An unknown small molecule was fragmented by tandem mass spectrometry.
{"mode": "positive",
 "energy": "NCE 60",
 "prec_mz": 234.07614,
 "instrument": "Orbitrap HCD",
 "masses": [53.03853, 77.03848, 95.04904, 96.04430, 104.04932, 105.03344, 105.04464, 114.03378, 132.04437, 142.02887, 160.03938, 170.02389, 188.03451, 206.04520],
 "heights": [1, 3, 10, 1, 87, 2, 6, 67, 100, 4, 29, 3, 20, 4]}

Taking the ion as [M+H]+, the neutral mass is 234.07614 - 1.0073 = 233.0689 Da.
Q: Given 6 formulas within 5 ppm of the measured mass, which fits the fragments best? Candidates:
C12H11NO4 +0.2 ppm, 97%
C10H13F2NOS +1.2 ppm, 38%
C6H12N5O3P +4.7 ppm, 73%
Alternative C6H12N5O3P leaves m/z 206.04520 unexplained; C12H11NO4 annotates it as C10H8NO4+.
C12H11NO4 accounts for the largest share of fragment intensity and is selected (+0.2 ppm, RDBE 8).
Candidate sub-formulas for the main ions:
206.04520 C10H8NO4+, loss of ethylene (C2H4)
188.03451 C10H6NO3+, loss of ethanol (C2H6O)
160.03938 C9H6NO2+, loss of C3H6O2 (methyl acetate or propionic acid)
142.02887 C9H4NO+, loss of C3H8O3
132.04437 C8H6NO+, loss of C4H6O3
114.03378 C8H4N+, loss of C4H8O4
104.04932 C7H6N+, loss of C5H6O4
Q: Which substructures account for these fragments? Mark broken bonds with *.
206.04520 *OC(=O)C1C(=O)C(=O)Nc2ccccc21
188.03451 *C(=O)C1C(=O)C(=O)Nc2ccccc21
160.03938 *C1C(=O)C(=O)Nc2ccccc21
Final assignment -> ethyl 2,3-dioxo-1,4-dihydroquinoline-4-carboxylate, C12H11NO4, CCOC(=O)C1C(=O)C(=O)Nc2ccccc21
